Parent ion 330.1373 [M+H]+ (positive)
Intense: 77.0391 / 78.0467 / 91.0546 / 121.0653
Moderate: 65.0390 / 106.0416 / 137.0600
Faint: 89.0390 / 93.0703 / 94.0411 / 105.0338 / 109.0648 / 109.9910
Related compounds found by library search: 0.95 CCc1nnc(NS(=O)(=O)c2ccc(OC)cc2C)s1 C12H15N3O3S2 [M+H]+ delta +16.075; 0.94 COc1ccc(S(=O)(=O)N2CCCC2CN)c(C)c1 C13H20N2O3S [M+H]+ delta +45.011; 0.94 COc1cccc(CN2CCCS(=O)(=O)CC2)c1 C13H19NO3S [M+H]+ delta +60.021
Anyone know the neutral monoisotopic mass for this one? 329.1297
Chemical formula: C15H23NO5S
Give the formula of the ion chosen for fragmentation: C15H24NO5S+
Which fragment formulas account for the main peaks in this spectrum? 91.0546 C7H7+; 78.0467 C6H6+; 77.0391 C6H5+
Hydrogen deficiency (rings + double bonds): 5
Tentative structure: CCOC(=O)CN(C(C)C)S(=O)(=O)c1ccc(OC)cc1C
Instrument: Bruker timsTOF Pro 2
CE: 60 eV
Collision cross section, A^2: 168.4
